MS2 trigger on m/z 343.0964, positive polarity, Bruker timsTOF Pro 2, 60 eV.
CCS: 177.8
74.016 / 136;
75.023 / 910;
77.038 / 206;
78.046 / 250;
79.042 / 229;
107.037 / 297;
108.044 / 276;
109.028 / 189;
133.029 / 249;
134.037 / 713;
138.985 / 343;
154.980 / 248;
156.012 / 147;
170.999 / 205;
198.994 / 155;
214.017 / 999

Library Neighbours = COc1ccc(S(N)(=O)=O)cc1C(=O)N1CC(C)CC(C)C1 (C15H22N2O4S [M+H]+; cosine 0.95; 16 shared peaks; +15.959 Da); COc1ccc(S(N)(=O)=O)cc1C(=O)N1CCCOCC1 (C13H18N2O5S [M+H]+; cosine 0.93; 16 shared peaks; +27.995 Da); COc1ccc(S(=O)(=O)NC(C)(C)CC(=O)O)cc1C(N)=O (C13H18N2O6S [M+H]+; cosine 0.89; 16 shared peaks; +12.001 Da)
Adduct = [M+H]+
Formula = C14H18N2O6S
Precursor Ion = C14H19N2O6S+
Fragments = 214.017 C8H8NO4S+, 138.985 C6H3O2S+, 134.037 C8H6O2+, 108.044 C6H6NO+, 75.023 C6H3+
Diagnostic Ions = 77.038 = phenyl
Groups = carboxylic acid, amide, methoxy, sulfonamide, benzene ring, pyrrolidine
Name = 1-(2-methoxy-5-sulfamoylbenzoyl)-3-methylpyrrolidine-3-carboxylic acid
Smiles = COc1ccc(S(N)(=O)=O)cc1C(=O)N1CCC(C)(C(=O)O)C1
